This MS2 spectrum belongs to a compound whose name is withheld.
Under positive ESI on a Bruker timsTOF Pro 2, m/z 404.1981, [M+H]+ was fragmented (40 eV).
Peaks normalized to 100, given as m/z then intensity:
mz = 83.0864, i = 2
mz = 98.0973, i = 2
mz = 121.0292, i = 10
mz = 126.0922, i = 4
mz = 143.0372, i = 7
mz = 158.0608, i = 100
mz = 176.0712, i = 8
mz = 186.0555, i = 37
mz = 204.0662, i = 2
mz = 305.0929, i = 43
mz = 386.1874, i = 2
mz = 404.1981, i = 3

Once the [M+H]+ adduct is accounted for, M = 404.1981 - 1.0073 = 403.1908 Da.
Entry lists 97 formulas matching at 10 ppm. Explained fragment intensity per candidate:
C21H26FN3O4 +0.2 ppm, 80%
C17H25N9OS +1.4 ppm, 100%
C24H25N3O3 +3.1 ppm, 100%
Fragment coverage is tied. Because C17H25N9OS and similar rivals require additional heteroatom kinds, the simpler C24H25N3O3 is chosen (+3.1 ppm; RDBE 14).
Key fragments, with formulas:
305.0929 C18H13N2O3+, loss of C6H13N
186.0555 C11H8NO2+, loss of C13H18N2O
158.0608 C10H8NO+, loss of C14H18N2O2
143.0372 C9H5NO+, loss of C15H21N2O2
126.0922 C7H12NO+, loss of C17H14N2O2
Fragment-to-structure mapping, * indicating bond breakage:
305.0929 *C(=O)c1ccc(NC(=O)c2cc3ccccc3c(OC)n2)cc1
186.0555 *C(=O)c1cc2ccccc2c(OC)n1
158.0608 *c1cc2ccccc2c(OC)n1
143.0372 *Oc1nc(*)cc2ccccc12
Name: N-[4-(azepane-1-carbonyl)phenyl]-1-methoxyisoquinoline-3-carboxamide; Formula: C24H25N3O3; SMILES: COc1nc(C(=O)Nc2ccc(C(=O)N3CCCCCC3)cc2)cc2ccccc12
